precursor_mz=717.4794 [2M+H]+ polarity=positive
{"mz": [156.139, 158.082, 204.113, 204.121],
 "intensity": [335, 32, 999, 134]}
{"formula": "C20H30N4O2", "smiles": "COCC1(C2CCC2)CN(C(=O)NC2CCN(c3ccccn3)CC2)C1", "instrument": "Bruker timsTOF Pro 2", "collision_energy": "60 eV"}
